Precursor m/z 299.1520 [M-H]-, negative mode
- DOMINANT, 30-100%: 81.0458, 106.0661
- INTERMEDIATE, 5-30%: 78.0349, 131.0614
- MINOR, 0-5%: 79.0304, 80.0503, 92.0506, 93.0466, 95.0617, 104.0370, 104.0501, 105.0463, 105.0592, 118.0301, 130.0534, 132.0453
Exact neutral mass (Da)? 300.1586. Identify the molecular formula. C16H20N4O2. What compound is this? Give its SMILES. Cc1cnn(C2C(O)CC2NC(=O)c2[nH]ccc2C2CC2)c1. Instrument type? Bruker timsTOF Pro 2. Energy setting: 60 eV. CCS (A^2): 173.4.
